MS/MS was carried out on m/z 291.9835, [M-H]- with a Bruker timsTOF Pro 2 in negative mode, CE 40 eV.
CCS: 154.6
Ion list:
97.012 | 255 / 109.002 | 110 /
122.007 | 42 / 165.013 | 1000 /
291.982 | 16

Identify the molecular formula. C9H6F3N3OS2
Structure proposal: s1c(C)ccc1C(=O)Nc1nnc(C(F)(F)F)s1
